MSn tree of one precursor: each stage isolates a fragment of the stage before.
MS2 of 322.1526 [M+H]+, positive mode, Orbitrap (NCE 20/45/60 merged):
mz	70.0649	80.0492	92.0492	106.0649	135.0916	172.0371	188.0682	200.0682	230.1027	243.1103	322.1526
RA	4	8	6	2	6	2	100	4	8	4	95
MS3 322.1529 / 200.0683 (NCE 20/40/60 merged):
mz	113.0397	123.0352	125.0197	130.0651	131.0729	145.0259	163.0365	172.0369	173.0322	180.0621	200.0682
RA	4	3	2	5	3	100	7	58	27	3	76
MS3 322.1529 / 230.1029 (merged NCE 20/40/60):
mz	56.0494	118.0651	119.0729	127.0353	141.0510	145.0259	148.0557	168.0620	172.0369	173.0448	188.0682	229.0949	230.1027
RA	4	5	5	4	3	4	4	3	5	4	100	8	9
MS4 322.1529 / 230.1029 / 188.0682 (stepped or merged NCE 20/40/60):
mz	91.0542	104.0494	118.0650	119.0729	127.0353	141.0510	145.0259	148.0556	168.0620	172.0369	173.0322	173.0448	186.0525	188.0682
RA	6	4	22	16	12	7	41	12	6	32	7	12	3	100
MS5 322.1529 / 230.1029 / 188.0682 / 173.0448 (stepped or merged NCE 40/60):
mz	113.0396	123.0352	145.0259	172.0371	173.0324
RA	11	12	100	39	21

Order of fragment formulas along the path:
C17H19F3N3+, minus C7H10N2 gives C10H9F3N+
C17H19F3N3+, minus C6H6N gives C11H13F3N2+, minus C2H4N gives C9H9F3N+, minus CH3 gives C8H6F3N+
Molecular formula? C17H18F3N3. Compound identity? 1-[(pyridin-4-yl)methyl]-4-[3-(trifluoromethyl)phenyl]piperazine. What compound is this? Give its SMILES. FC(F)(F)c1cccc(N2CCN(Cc3ccncc3)CC2)c1.
